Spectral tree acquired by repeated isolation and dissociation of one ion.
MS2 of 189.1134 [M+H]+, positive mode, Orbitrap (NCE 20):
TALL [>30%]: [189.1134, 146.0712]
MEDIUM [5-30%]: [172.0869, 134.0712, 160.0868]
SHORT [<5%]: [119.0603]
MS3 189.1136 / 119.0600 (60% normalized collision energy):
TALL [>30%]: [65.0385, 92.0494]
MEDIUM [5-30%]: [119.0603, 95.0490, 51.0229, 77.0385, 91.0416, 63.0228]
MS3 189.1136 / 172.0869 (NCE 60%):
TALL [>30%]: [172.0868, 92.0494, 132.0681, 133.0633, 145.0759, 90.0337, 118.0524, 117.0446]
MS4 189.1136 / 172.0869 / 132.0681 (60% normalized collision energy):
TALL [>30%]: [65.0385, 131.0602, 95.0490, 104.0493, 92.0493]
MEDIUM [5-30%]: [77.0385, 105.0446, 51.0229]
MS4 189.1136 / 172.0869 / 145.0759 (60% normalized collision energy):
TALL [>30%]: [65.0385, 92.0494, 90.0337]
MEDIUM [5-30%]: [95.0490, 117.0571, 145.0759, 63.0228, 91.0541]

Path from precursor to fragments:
C10H13N4+, minus C3H6N2 gives C7H7N2+
C10H13N4+, minus H3N gives C10H10N3+, minus C2H2N gives C8H8N2+
C10H13N4+, minus H3N gives C10H10N3+, minus CHN gives C9H9N2+
{"formula": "C10H12N4", "smiles": "NC1CN(c2nc3ccccc3[nH]2)C1"}
